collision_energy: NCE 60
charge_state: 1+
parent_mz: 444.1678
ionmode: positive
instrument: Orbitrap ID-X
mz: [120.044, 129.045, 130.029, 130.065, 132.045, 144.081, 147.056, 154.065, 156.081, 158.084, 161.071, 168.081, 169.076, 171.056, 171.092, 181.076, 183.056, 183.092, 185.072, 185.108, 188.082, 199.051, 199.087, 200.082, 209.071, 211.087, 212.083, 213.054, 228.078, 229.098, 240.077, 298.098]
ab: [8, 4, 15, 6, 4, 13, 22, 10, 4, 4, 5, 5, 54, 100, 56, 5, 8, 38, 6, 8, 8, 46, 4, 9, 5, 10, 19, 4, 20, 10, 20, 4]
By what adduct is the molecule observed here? [M+H]+. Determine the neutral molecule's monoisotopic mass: 443.1594. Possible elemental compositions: C13H24ClF2N9O4 (-0.6 ppm), C21H30FNO4S2 (+1.1 ppm), C24H21N5O4 (+2.6 ppm); 94 CHNOPSFCl formulas within 5 ppm. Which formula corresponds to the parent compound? C24H21N5O4. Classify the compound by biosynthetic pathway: Alkaloids; Anthranilic acid alkaloids; Quinazoline alkaloids. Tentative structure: C1(=O)C2CC3(OC(c4nc5ccccc5c(=O)n42)N1C)c1ccccc1N1C(=O)C(C)NC13. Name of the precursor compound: Cottoquinazoline F. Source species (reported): Aspergillus fischeri.
